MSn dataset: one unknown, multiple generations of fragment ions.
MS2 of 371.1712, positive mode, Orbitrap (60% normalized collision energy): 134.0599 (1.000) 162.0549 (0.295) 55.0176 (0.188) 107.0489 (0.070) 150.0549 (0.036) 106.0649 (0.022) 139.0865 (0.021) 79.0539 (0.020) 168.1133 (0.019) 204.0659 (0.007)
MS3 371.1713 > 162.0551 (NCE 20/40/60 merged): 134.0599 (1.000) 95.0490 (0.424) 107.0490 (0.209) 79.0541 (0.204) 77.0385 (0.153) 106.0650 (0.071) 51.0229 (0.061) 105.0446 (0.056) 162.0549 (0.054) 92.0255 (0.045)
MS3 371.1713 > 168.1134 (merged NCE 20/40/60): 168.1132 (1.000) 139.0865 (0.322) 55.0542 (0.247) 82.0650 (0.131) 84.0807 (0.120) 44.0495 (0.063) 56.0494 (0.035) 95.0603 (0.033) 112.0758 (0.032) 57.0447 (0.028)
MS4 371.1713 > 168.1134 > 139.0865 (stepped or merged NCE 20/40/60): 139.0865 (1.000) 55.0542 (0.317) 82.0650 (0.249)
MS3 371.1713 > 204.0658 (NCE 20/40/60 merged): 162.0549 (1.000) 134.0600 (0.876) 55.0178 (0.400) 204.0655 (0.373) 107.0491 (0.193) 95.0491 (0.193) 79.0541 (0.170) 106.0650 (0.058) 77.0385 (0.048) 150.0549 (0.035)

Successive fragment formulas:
C19H23N4O4+ -(C10H15N3O2)-> C9H8NO2+
C19H23N4O4+ -(C11H9NO3)-> C8H14N3O+ -(CH3N)-> C7H11N2O+
C19H23N4O4+ -(C8H13N3O)-> C11H10NO3+
Adduct	[M+H]+
Formula	C19H22N4O4
Smiles	Cc1noc(C2CCCN(C(=O)CCN3C(=O)COc4ccccc43)C2)n1
